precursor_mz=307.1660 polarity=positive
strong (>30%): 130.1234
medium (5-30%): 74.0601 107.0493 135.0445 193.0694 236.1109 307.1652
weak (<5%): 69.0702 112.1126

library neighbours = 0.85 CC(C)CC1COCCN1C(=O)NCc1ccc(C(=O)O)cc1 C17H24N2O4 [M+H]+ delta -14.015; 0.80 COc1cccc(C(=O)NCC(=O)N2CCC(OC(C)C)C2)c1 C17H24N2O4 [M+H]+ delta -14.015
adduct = [M+H]+
formula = C16H22N2O4
precursor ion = C16H23N2O4+
smiles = CCCC1CN(C(=O)NCc2ccc(C(=O)O)cc2)CCO1
instrument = Bruker timsTOF Pro 2
collision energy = 20/40/60 eV combined
ccs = 179.9
